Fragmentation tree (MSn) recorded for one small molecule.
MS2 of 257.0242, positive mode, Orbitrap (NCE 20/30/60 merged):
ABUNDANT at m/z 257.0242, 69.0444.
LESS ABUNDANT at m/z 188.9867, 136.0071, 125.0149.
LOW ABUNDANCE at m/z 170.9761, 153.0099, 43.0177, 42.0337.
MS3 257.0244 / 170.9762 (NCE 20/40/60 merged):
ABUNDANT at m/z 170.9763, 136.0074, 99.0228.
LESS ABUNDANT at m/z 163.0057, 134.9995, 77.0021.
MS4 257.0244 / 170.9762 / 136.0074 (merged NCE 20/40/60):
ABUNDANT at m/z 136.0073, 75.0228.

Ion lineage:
C11H11Cl2N2O+, minus C3H6N2O gives C8H5Cl2+, minus Cl gives C8H5Cl+
{"adduct": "[M+H]+", "formula": "C11H10Cl2N2O", "smiles": "OC(Cn1ccnc1)c1ccc(Cl)cc1Cl"}
